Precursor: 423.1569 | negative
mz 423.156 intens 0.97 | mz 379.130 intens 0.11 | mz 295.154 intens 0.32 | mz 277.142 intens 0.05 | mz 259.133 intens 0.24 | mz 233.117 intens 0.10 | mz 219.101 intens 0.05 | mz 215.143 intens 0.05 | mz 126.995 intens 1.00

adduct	[M-H]-
formula	C22H29ClO6
class	Fatty Acyls / Eicosanoids
groups	carboxylic acid; alcohol; benzene ring; aryl chloride
smiles	O=C(O)CCCC=CCC1C(O)CC(O)C1C=CC(O)COc1cccc(Cl)c1
name	cloprostenol
instrument	Orbitrap ID-X
collision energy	20% (normalized)
